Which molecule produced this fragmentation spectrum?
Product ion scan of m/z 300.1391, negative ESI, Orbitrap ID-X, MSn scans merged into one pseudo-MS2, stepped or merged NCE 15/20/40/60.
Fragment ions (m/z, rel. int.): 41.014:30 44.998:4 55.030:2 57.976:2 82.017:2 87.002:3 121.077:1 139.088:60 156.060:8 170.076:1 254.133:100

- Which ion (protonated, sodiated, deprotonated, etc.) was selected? [M+HCOO]-
- State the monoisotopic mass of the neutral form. 255.1405
- Report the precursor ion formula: C13H22N3O3S-
- Assign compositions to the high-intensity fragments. 254.133 C12H20N3OS-; 156.060 C6H10N3S-
- Fragment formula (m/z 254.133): C12H20N3OS-
- Which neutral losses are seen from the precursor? CH2O2 (formic acid from the adduct) to 254.133
- Formula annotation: C12H21N3OS
- Unsaturation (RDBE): 4
- Which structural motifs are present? alcohol
- Proposed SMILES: CC(C)(C)c1nsc(NCC2(O)CCCC2)n1
